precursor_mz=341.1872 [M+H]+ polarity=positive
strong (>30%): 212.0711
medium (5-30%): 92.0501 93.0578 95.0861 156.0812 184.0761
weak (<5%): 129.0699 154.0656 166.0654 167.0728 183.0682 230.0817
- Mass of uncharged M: 340.1787
- Which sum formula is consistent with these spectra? C20H24N2O3
- What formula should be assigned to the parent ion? C20H25N2O3+
- Translate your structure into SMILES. O=C(NC1CCCCC1CO)c1cccc(OCc2cccnc2)c1
- Instrument: Bruker timsTOF Pro 2
- Energy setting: 40 eV
